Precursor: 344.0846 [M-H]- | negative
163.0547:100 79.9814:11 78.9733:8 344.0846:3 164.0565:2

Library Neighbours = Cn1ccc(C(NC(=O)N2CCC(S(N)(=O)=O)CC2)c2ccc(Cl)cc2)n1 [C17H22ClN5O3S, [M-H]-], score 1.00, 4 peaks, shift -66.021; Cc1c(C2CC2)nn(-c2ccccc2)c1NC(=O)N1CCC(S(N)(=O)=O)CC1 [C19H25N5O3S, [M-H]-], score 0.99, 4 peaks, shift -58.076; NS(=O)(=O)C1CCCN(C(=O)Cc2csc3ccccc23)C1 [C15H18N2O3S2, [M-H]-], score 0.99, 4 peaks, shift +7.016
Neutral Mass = 345.0914
Formula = C14H20ClN3O3S
Fragments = 163.0547 C5H11N2O2S-; 79.9814 H2NO2S-; 78.9733 HNO2S-
Smiles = NS(=O)(=O)C1CCCN(C(=O)NCCc2cccc(Cl)c2)C1
Instrument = Bruker timsTOF Pro 2
Collision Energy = 20/40/60 eV combined
Ccs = 179.2
